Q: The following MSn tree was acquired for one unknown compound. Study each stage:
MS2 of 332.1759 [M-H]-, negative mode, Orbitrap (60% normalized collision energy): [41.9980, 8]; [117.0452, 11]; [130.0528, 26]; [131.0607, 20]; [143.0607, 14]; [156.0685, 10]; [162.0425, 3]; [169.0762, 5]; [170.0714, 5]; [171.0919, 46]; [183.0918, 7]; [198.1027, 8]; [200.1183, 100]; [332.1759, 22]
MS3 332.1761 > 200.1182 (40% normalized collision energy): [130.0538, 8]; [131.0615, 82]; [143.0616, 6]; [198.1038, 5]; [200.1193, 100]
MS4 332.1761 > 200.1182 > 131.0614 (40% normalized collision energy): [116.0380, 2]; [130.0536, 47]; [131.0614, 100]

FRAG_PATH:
C21H22N3O- -(C9H8O)-> C12H14N3- -(C4H7N)-> C8H7N2-
FORMULA	C21H23N3O
SMILES	Cc1ccc(C(=O)N2CCCC(c3nc4ccccc4[nH]3)C2)cc1C
